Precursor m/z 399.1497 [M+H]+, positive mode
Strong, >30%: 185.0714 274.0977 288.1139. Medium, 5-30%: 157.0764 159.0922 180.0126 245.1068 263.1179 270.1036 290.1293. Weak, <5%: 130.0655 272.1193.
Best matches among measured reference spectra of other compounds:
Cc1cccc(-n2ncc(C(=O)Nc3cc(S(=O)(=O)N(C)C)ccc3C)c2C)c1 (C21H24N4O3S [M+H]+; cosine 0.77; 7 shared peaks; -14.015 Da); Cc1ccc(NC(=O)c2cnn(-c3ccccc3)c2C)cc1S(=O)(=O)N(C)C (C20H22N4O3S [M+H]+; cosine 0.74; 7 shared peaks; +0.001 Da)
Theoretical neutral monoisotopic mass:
398.1413
Molecular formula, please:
C20H22N4O3S
Structure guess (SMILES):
Cc1ccc(S(=O)(=O)N(C)C)cc1NC(=O)c1cnn(-c2ccccc2C)c1
Which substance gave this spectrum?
N-[5-(dimethylsulfamoyl)-2-methylphenyl]-1-(2-methylphenyl)-1H-pyrazole-4-carboxamide
Which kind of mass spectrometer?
Bruker timsTOF Pro 2
CE:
40 eV
CCS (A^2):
194.1
